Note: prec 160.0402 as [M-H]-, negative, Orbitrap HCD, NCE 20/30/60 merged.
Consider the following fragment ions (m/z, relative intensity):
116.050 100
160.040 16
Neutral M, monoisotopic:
161.0477
Formula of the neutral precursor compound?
C9H7NO2
Product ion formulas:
116.050 C8H6N-
Is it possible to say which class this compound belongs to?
Indoles and derivatives
Pathway/superclass/class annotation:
Alkaloids / Tryptophan alkaloids / Simple indole alkaloids
Substance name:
Indole-3-carboxylic acid
Can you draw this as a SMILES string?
O=C(O)c1c[nH]c2ccccc12
Natural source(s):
Streptomyces mutabilis, Taraxacum mongolicum and 10 more
